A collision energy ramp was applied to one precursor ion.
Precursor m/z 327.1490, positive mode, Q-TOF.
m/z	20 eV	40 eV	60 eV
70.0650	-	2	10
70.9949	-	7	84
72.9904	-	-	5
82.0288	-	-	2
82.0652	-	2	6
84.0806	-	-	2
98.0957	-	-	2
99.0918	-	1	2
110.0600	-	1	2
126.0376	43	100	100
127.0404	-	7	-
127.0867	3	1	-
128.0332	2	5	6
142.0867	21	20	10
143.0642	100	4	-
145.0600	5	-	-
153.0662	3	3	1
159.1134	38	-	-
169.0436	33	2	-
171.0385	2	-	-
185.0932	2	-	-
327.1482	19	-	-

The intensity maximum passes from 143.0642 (C6H11N2S+) at low energy to 126.0376 (C6H8NS+) at high energy.
How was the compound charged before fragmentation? [M+H]+. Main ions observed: 169.0436 C7H9N2OS+, 159.1134 C7H15N2O2+, 143.0642 C6H11N2S+, 142.0867 C7H12NO2+, 126.0376 C6H8NS+. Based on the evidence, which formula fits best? C14H22N4O3S. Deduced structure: CCc1nc(CNC(=O)NC2CCCN(C(=O)OC)C2)cs1. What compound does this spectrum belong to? methyl 3-({[(2-ethyl-1,3-thiazol-4-yl)methyl]carbamoyl}amino)piperidine-1-carboxylate.
